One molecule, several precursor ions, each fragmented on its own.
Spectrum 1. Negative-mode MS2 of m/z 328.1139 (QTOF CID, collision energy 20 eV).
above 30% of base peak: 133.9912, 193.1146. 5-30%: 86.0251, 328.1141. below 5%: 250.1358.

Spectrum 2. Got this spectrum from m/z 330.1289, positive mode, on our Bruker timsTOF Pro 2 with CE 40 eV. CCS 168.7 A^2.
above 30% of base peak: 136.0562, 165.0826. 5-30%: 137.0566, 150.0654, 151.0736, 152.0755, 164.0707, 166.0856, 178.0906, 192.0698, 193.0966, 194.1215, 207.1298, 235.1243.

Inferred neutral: 329.1212 from 328.1139 as [M-H]-; 329.1216 from 330.1289 as [M+H]+
FORMULA	C14H20FN3O3S
FRAGMENTS	from the [M+H]+ precursor, 235.1243 C13H16FN2O+; 207.1298 C12H16FN2+; 165.0826 C9H10FN2+; 136.0562 C8H7FN+
SMILES	CCCN1CCN(C(=O)CS(=O)(=O)NC)c2cc(F)ccc21
